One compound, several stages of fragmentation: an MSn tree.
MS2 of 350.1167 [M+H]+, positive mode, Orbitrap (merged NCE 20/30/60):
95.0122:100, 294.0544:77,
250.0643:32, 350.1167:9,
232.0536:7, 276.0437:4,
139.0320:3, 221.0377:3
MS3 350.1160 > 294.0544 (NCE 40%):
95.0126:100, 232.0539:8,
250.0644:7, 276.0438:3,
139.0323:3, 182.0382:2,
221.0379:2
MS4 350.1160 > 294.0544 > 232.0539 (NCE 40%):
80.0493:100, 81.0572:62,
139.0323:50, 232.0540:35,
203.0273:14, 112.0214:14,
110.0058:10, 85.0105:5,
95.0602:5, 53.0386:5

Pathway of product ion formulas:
C16H20N3O4S+ -(C4H8)-> C12H12N3O4S+ -(CH2O3)-> C11H10N3OS+
Determine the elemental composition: C16H19N3O4S
Annotated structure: CC(C)(C)OC(=O)N1CCc2nc(NC(=O)c3ccoc3)sc2C1
